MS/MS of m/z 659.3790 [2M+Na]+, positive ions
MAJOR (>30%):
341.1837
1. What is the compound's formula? C18H26N2O3
2. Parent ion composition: C36H52N4NaO6+
3. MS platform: Bruker timsTOF Pro 2
4. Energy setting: 20/40/60 eV combined
5. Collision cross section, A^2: 273.8
